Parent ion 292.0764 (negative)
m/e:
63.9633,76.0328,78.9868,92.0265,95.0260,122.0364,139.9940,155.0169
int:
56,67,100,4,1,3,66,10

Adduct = [M-H]-
Formula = C13H15N3O3S
Fragments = 78.9868 CH3O2S-; 76.0328 C6H4-; 63.9633 O2S-
Smiles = n1(C)cc(NC(=O)c2ccc(S(C)(=O)=O)cc2)c(C)n1
Name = N-(1,3-dimethyl-1H-pyrazol-4-yl)-4-methanesulfonylbenzamide
Instrument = Bruker timsTOF Pro 2
Collision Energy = 60 eV
Ccs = 172.3
